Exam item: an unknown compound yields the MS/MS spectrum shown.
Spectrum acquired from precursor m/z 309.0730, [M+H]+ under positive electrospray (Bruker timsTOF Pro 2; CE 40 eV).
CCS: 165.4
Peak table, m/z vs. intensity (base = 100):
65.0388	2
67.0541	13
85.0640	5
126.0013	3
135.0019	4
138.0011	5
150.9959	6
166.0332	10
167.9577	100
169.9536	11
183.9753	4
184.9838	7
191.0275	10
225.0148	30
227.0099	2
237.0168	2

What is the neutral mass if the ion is [M+H]+? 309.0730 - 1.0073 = 308.0657 Da.
76 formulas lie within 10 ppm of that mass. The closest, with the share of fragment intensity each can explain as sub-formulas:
C14H16N2O2S2 +1.3 ppm, 95%
C10H12F3N4O2P +2.4 ppm, 92%
C11H14F2N2O4S +4.8 ppm, 94%
C14H16N2O2S2 is favoured by the fragmentation data (+1.3 ppm; RDBE 8).
Explained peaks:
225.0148 C9H9N2OS2+, loss of C5H8O
191.0275 C9H7N2OS+, loss of C5H10OS
184.9838 C6H5N2OS2+, loss of C8H12O
167.9577 C6H2NOS2+, loss of C8H15NO
150.9959 C6H3N2OS+, loss of C8H14OS
85.0640 C5H9O+, loss of C9H8N2OS2
67.0541 C5H7+, loss of C9H10N2O2S2
The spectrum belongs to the C14H16N2O2S2 compound C=CCn1c(SC2CCOCC2)nc2ccsc2c1=O.
